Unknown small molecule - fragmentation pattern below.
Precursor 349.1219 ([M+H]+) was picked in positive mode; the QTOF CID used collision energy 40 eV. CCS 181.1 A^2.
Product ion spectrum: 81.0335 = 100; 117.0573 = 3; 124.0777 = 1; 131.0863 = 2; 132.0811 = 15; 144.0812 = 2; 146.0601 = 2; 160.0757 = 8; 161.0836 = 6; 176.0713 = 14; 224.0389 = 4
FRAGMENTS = 160.0757 C10H10NO+; 132.0811 C9H10N+; 81.0335 C5H5O+
FORMULA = C17H20N2O4S
GROUPS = lactam, sulfonamide, benzene ring, furan
SMILES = CCN(Cc1ccoc1)S(=O)(=O)c1ccc2c(c1)C(C)(C)C(=O)N2
